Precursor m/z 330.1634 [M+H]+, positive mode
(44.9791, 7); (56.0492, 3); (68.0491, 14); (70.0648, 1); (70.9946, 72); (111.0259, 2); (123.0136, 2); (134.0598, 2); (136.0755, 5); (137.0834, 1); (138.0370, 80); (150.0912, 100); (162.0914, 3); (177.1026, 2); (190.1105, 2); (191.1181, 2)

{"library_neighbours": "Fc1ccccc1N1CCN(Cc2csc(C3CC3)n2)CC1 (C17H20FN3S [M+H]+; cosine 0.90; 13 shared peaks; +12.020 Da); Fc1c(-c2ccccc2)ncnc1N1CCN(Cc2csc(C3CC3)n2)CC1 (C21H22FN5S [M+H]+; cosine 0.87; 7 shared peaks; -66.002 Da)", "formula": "C18H23N3OS", "precursor_ion": "C18H24N3OS+", "fragments": "150.0912 C9H12NO+; 138.0370 C7H8NS+; 68.0491 C4H6N+", "rdbe": "9", "smiles": "COc1cccc(N2CCN(Cc3csc(C4CC4)n3)CC2)c1", "instrument": "Orbitrap ID-X", "collision_energy": "NCE 60%"}
